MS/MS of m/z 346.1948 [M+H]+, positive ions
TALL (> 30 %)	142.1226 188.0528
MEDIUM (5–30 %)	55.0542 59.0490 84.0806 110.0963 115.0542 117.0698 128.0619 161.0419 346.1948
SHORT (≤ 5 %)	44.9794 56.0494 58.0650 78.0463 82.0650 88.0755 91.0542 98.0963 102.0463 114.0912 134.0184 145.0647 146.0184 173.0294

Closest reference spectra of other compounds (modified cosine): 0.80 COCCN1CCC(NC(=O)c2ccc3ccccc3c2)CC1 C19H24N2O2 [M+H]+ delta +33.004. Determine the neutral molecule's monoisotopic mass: 345.1875. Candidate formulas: C19H27N3OS (+0.1 ppm), C14H30F2NO4P (-1.5 ppm), C17H32NO2PS (-4.7 ppm); 20 CHNOPSFCl formulas within 5 ppm. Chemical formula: C19H27N3OS. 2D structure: COCCN1CCC(NCc2ccc(-c3scnc3C)cc2)CC1. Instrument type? Orbitrap ID-X, MSn scans merged into one pseudo-MS2. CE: merged NCE 20/30/40/60.
